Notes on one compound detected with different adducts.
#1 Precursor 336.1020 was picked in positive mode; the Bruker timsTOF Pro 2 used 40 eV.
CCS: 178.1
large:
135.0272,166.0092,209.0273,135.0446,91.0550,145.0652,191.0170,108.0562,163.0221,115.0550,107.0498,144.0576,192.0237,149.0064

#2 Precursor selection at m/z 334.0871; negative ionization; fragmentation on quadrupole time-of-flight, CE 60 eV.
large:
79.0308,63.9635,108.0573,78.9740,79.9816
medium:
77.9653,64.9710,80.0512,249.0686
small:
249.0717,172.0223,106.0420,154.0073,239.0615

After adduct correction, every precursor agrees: 335.0947 from 336.1020 as [M+H]+; 335.0944 from 334.0871 as [M-H]-.
1. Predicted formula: C15H17N3O4S
2. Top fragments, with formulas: from the [M+H]+ precursor, 209.0273 C10H9O3S+, 191.0170 C10H7O2S+, 145.0652 C10H9O+, 135.0272 C8H7S+, 91.0550 C7H7+
3. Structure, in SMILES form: CC(C)c1ccc(C(=O)O)cc1S(=O)(=O)NCc1cccnn1
4. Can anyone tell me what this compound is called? 4-(propan-2-yl)-3-{[(pyridazin-3-yl)methyl]sulfamoyl}benzoic acid
